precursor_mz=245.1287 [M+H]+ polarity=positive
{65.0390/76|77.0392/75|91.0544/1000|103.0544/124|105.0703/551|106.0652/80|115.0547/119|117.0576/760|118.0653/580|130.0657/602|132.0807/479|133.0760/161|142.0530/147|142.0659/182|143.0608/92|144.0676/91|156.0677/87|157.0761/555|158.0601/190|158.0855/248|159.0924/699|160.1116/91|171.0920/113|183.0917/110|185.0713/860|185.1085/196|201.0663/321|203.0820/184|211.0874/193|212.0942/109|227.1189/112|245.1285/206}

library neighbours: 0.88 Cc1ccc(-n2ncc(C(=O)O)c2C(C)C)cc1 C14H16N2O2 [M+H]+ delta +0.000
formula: C14H16N2O2
fragments: 211.0874 C13H11N2O+; 201.0663 C11H9N2O2+; 185.1085 C12H13N2+; 185.0713 C11H9N2O+; 159.0924 C10H11N2+; 158.0855 C10H10N2+; 157.0761 C10H9N2+; 91.0544 C7H7+
rdbe: 8
smiles: Cc1ccccc1-n1ncc(C(=O)O)c1C(C)C
instrument: Bruker timsTOF Pro 2
collision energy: 40 eV
ccs: 154.1
